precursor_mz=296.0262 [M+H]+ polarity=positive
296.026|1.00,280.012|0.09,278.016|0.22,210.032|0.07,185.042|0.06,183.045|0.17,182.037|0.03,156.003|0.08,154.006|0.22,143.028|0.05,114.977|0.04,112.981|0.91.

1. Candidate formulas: C9H13NO6S2 (+1.7 ppm), C12H10ClN3O2S (+2.4 ppm), C7H11Cl2N7S (+5.3 ppm), C7H10ClF4N3OS (+6.8 ppm); 61 CHNOPSFCl formulas within 10 ppm
2. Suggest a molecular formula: C12H10ClN3O2S
3. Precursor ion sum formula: C12H11ClN3O2S+
4. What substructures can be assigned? amide; benzene ring; aryl chloride
5. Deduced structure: s1ncc(C(=O)N2CC(C)Oc3c(Cl)cccc32)n1
6. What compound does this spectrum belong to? 8-chloro-2-methyl-4-(1,2,5-thiadiazole-3-carbonyl)-3,4-dihydro-2H-1,4-benzoxazine
7. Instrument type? Bruker timsTOF Pro 2
8. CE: 20 eV
9. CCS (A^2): 159.7
